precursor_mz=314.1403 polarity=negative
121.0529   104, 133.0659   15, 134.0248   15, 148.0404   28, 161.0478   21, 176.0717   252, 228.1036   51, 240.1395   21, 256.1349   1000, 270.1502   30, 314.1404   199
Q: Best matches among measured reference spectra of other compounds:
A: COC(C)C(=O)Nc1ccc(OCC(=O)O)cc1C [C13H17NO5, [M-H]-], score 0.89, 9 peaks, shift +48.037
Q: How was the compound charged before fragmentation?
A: [M-H]-
Q: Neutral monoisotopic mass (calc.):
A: 315.1471
Q: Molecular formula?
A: C18H21NO4
Q: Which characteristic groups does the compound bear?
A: carboxylic acid; amide; benzene ring
Q: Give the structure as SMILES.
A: Cc1cc(OCC(=O)O)ccc1NC(=O)C1CC2C=CC1CC2
Q: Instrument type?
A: Bruker timsTOF Pro 2
Q: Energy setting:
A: stepped 20/40/60 eV
Q: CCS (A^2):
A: 184.8
